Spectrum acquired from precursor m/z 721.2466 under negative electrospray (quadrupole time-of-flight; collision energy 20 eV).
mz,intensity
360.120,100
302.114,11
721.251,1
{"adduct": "[2M-H]-", "formula": "C17H19N3O6", "fragments": "360.120 C17H18N3O6-, 302.114 C15H16N3O4-", "name": "2-(4-{2-ethyl-1,3-dioxo-octahydroimidazo[1,5-a]pyrazine-7-carbonyl}phenoxy)acetic acid", "smiles": "CCN1C(=O)C2CN(C(=O)c3ccc(OCC(=O)O)cc3)CCN2C1=O"}
